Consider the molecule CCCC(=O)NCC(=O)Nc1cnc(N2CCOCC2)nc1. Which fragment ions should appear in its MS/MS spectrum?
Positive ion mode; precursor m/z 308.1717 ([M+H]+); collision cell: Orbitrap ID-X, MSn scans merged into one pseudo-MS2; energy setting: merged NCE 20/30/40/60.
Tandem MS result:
mz=42.034 int=10 / mz=45.033 int=6 / mz=67.029 int=14 / mz=69.045 int=12 / mz=81.045 int=8 / mz=83.060 int=8 / mz=98.096 int=9 / mz=108.055 int=7 / mz=110.071 int=70 / mz=116.107 int=16 /
mz=136.050 int=8 / mz=137.082 int=99 / mz=181.108 int=100 / mz=193.072 int=28 / mz=238.130 int=27 / mz=308.171 int=9
